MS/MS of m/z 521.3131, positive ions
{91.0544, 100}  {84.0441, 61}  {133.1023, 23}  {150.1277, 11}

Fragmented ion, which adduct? [2M+H]+
Determine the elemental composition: C15H20N2O2
Annotated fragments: 133.1023 C10H13+; 91.0544 C7H7+; 84.0441 C4H6NO+
Characteristic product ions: 91.0544 = benzyl/tropylium
In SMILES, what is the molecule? N1C(=O)CCC1C(=O)NCC(CC)c1ccccc1
Which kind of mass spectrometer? Bruker timsTOF Pro 2
Energy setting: 60 eV
CCS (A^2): 228.1
